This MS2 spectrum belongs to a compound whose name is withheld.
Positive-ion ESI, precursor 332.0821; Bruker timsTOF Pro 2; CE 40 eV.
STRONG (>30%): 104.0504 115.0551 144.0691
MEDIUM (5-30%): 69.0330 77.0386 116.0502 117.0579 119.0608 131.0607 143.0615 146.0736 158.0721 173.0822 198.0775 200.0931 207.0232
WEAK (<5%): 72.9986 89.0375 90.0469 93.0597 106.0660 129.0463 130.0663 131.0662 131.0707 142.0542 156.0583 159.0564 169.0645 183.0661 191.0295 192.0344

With [M+H]+ as the ion type, we get M = 332.0821 - 1.0073 = 331.0748.
Elemental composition C14H13N5O3S (+2.8 ppm, RDBE 11), picked from 77 formulas within 10 ppm.
Reading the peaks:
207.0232 C9H7N2O2S+, loss of C5H7N3O
144.0691 C9H8N2+, loss of C5H6N3O3S
143.0615 C9H7N2+, loss of C5H7N3O3S
77.0386 C6H5+, loss of C8H9N5O3S; phenyl
What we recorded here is N-(5-cyclopropyl-1,2,4-oxadiazol-3-yl)-1-phenyl-1H-pyrazole-4-sulfonamide, with formula C14H13N5O3S and SMILES c1(S(=O)(=O)Nc2noc(C3CC3)n2)cnn(-c2ccccc2)c1.
